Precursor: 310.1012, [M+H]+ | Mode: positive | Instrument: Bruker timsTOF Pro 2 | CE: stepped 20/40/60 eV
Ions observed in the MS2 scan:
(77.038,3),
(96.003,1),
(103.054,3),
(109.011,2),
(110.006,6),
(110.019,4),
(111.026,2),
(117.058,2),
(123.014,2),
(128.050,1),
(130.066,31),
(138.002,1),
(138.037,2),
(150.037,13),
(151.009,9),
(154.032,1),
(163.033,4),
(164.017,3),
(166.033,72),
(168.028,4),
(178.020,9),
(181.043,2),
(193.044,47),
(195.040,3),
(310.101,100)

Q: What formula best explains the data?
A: C17H15N3OS
Q: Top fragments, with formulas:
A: 193.044 C9H9N2OS+; 178.020 C8H6N2OS+; 163.033 C8H7N2S+; 130.066 C9H8N+; 77.038 C6H5+
Q: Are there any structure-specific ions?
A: 130.066 = indolylmethyl (quinolinium); 77.038 = phenyl
Q: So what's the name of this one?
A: 6-ethyl-2-[(1H-indol-3-yl)methyl]-3H,4H-thieno[2,3-d]pyrimidin-4-one
Q: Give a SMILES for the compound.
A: CCc1cc2c(=O)[nH]c(Cc3c[nH]c4ccccc34)nc2s1
